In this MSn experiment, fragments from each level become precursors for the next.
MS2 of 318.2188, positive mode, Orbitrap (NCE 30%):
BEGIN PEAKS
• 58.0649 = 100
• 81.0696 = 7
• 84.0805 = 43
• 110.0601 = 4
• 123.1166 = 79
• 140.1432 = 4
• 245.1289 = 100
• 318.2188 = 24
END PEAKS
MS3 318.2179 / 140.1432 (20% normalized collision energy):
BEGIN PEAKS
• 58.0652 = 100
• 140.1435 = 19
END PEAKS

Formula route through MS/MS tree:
C18H28N3O2+, minus C9H10N2O2 gives C9H18N+
ADDUCT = [M+H]+
FORMULA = C18H27N3O2
SMILES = Cc1ccc(NC(=O)C(=O)NC2CC(C)(C)NC(C)(C)C2)cc1
